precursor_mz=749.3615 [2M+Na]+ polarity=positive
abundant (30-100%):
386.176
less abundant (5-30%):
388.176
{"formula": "C20H29NO3S", "fragments": "386.176 C20H29NNaO3S+", "instrument": "Bruker timsTOF Pro 2", "collision_energy": "60 eV", "ccs": "271.2"}
